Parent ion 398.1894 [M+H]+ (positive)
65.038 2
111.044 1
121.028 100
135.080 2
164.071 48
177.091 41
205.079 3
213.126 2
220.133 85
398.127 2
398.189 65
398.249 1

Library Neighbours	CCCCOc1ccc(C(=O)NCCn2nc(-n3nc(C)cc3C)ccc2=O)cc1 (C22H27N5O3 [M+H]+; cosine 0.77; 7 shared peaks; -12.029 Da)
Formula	C22H27N3O2S
Smiles	CCCCOc1ccc(C(=O)NCCn2nc(C)c(-c3ccsc3)c2C)cc1
Instrument	Orbitrap ID-X
Collision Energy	merged NCE 20/30/60
